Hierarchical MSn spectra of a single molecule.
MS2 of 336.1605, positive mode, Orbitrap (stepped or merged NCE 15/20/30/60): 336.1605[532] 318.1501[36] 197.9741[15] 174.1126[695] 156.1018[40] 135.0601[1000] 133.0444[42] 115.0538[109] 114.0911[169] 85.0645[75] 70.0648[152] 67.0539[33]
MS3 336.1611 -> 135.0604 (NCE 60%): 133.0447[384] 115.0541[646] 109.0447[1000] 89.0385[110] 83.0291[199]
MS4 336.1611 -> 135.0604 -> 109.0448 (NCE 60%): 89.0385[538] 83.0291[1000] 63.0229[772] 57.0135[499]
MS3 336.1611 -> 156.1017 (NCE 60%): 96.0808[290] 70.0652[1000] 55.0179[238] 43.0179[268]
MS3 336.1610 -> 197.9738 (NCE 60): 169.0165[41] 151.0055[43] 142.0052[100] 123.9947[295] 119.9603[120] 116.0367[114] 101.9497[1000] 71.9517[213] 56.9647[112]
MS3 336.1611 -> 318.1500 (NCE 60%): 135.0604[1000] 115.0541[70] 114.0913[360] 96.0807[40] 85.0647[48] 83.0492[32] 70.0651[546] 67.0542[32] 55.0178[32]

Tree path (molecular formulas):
C18H23FNO4+ -(C9H15NO4)-> C9H8F+ -(C2H2)-> C7H6F+
C18H23FNO4+ -(C10H9FO2)-> C8H14NO2+
C18H23FNO4+ -(H2O)-> C18H21FNO3+
1. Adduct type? [M+H]+
2. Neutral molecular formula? C18H22FNO4
3. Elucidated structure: C(=O)(C1CCc2cc(F)ccc21)N(CCC(=O)O)CC1CCCO1
